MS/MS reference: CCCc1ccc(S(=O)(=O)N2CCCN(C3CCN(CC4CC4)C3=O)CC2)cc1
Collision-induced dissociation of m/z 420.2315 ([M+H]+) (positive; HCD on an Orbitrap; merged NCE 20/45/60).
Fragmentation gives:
mz = [55.054, 56.049, 70.065, 84.080, 126.115, 153.102, 309.163, 420.231]
rel_int = [11, 10, 7, 30, 10, 8, 100, 93]
assignment = ["C4H7+", "C3H6N+", "C4H8N+", "C5H10N+", "C7H14N2+", "C8H13N2O+", "C16H25N2O2S+", "C22H34N3O3S+"]
